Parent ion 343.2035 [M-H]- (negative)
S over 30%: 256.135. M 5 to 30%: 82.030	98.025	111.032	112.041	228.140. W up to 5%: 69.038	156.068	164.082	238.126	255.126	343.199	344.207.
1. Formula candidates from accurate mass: C20H28N2O3 (+2.3 ppm), C18H30F2N2S (+2.9 ppm), C18H25FN6 (-4.9 ppm); 26 CHNOPSFCl formulas within 10 ppm
2. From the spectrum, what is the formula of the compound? C20H28N2O3
3. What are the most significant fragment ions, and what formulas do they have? 256.135 C16H18NO2-; 228.140 C15H18NO-; 112.041 C5H6NO2-; 98.025 C4H4NO2-; 82.030 C4H4NO-
4. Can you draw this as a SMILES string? COCCN1CC(C(=O)NCC2(C)CCCc3ccccc32)CC1=O
5. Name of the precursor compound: 1-(2-methoxyethyl)-N-[(1-methyl-1,2,3,4-tetrahydronaphthalen-1-yl)methyl]-5-oxopyrrolidine-3-carboxamide
6. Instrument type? Bruker timsTOF Pro 2
7. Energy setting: 40 eV
8. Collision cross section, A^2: 191.1
